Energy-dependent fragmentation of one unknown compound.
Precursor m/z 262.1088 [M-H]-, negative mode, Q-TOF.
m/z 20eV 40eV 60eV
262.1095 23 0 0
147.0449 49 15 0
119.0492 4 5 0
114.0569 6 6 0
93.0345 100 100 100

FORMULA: C14H17NO4
SMILES: CC(Oc1ccccc1)C(=O)N1CCCC1C(=O)O
